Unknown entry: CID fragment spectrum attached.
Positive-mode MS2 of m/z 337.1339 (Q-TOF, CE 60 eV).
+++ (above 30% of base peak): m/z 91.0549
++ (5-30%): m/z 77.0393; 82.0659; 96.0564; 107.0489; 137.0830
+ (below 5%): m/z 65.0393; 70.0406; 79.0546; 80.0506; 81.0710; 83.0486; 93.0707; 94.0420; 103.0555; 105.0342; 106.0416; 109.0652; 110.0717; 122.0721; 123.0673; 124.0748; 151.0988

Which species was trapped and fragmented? [M+H]+. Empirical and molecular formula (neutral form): C15H20N4O3S. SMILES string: COc1ccc(C)cc1S(=O)(=O)N1CCC(c2nnc[nH]2)CC1.
